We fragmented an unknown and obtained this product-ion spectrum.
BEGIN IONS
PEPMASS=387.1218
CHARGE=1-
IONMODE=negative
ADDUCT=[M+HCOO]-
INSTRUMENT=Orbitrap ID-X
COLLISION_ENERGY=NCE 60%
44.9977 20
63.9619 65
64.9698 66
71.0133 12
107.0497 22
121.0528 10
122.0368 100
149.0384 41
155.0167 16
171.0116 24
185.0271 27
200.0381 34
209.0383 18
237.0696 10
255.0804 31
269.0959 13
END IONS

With [M+HCOO]- as the ion type, we get M = 387.1218 - 44.9982 = 342.1236.
Even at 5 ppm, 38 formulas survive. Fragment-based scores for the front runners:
C16H23FN2OS2 0.0 ppm, 100%
C13H21F3N2O3S +3.2 ppm, 100%
C11H18N8O3S +3.9 ppm, 100%
C15H22N2O5S -3.9 ppm, 100%
Spectrum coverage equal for C15H22N2O5S and C11H18N8O3S. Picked C15H22N2O5S, -3.9 ppm, RDBE 6.
MS2 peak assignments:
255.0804 C11H15N2O3S-, loss of C5H8O4
200.0381 C8H10NO3S-, loss of C8H13NO4
185.0271 C8H9O3S-, loss of C8H14N2O4
171.0116 C7H7O3S-, loss of C9H16N2O4
149.0384 C4H9N2O2S-, loss of C12H14O5
64.9698 HO2S-, loss of C16H22N2O5
63.9619 O2S-, loss of C16H23N2O5
Fragment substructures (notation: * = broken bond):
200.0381 *N(*)S(=O)(=O)c1cc(C)ccc1OC
185.0271 *S(=O)(=O)c1cc(C)ccc1OC
149.0384 *N1CCN(S(*)(=O)=O)CC1
The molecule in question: 3-[4-(2-methoxy-5-methylphenyl)sulfonylpiperazin-1-yl]propanoic acid (C15H22N2O5S), SMILES O(C)c1ccc(C)cc1S(=O)(=O)N1CCN(CCC(=O)O)CC1.
